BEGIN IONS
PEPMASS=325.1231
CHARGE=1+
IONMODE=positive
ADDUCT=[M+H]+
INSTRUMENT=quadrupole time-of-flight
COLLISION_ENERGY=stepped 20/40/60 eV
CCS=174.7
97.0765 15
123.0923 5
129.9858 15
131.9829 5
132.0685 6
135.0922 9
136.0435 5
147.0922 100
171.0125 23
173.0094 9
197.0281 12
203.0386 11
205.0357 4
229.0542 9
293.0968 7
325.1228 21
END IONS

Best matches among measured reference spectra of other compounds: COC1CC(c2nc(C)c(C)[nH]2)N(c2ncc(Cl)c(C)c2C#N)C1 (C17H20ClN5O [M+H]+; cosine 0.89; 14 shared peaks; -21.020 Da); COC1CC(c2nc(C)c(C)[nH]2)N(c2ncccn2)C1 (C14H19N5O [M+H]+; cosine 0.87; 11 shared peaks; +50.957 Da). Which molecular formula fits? C15H18ClFN4O. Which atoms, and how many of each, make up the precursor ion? C15H19ClFN4O+. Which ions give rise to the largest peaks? 171.0125 C7H5ClFN2+; 147.0922 C9H11N2+; 129.9858 C5H2ClFN+. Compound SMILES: COC1CC(c2nc(C)c(C)[nH]2)N(c2ncc(Cl)cc2F)C1.
